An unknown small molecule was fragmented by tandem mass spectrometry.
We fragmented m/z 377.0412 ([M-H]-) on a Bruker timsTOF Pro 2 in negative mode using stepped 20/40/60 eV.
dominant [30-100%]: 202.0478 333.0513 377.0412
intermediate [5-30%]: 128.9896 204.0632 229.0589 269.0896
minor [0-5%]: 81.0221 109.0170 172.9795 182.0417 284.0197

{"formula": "C17H12F2N2O4S", "smiles": "c1cc(-c2cc(F)ccc2NS(=O)(=O)c2c[nH]c(C(=O)O)c2)ccc1F"}
